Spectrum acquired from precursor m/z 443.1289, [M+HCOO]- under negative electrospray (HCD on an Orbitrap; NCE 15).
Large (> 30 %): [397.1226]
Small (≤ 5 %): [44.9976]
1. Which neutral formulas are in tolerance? C21H22N2O4S (+1.7 ppm), C12H26Cl2F2N4O4 (+2.0 ppm), C24H19ClN4 (+2.2 ppm), C17H21F2N4O3P (-3.1 ppm), C10H22ClF3N6O5 (+3.7 ppm); 82 CHNOPSFCl formulas within 5 ppm
2. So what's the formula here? C21H22N2O4S
3. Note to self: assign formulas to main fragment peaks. 397.1226 C21H21N2O4S-
4. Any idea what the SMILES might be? c1(C(C(=O)N2CC(CO)C(CO)C2)n2sc3ccccc3c2=O)ccccc1
